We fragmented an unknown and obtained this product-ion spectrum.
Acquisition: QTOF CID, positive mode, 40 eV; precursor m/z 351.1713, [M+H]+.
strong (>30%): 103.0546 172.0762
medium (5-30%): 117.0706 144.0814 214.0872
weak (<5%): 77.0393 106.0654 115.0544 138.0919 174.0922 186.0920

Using [M+H]+, the arithmetic 351.1713 - 1.0073 gives 350.1640 Da for M.
Searched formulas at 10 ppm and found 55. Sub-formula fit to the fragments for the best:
C18H23FN2O4 -0.5 ppm, 100%
C14H22N8OS +0.8 ppm, 100%
C21H22N2O3 +2.8 ppm, 100%
Candidate C21H22N2O3 preferred (+2.8 ppm, RDBE 12); candidates such as C18H23FN2O4 achieve the same coverage only with more heteroatom kinds.
Subformula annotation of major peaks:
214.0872 C13H12NO2+, loss of C8H11NO
174.0922 C11H12NO+, loss of C10H11NO2
172.0762 C11H10NO+, loss of C10H13NO2
144.0814 C10H10N+, loss of C11H13NO3
103.0546 C8H7+, loss of C13H16N2O3
Putative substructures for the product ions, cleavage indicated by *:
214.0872 *C(=O)CCc1nc(C)c(-c2ccccc2)o1
174.0922 *Cc1nc(C)c(-c2ccccc2)o1
172.0762 *Cc1nc(C)c(-c2ccccc2)o1
Record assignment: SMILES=COCc1ccc(NC(=O)CCc2nc(C)c(-c3ccccc3)o2)cc1; formula=C21H22N2O3
